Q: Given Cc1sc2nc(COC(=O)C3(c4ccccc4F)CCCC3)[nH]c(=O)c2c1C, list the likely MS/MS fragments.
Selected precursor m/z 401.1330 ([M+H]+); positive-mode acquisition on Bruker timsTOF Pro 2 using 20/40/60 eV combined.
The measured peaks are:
109.045 / 1.00
163.092 / 0.96
166.033 / 0.16
193.043 / 0.26
211.054 / 0.06
401.134 / 0.18
Ion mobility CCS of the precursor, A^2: 191.3
